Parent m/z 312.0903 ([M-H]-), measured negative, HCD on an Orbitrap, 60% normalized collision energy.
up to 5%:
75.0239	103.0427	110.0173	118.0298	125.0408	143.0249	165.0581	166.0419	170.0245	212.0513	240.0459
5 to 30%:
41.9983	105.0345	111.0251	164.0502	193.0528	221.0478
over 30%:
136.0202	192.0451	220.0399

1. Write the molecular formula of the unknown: C15H12FN5O2
2. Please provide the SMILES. COc1ccc(C(=O)Nc2cccc(-c3nn[nH]n3)c2)c(F)c1
